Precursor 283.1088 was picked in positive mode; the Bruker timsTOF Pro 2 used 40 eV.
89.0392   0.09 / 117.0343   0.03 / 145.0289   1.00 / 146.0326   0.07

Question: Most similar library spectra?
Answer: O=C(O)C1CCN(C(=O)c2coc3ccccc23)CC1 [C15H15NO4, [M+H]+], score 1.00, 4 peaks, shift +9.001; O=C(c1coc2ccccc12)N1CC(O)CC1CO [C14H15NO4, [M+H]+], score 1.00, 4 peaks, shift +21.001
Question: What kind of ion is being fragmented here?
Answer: [M+H]+
Question: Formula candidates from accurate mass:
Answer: C10H20Cl2N4O (+0.4 ppm), C16H14N2O3 (+3.8 ppm), C8H19ClN6OS (-5.1 ppm), C12H20ClFO4 (-6.7 ppm); 32 CHNOPSFCl formulas within 10 ppm
Question: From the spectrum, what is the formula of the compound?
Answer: C16H14N2O3
Question: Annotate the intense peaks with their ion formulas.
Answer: 145.0289 C9H5O2+; 117.0343 C8H5O+; 89.0392 C7H5+
Question: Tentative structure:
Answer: O=C(NCc1cccc(CO)n1)c1coc2ccccc12
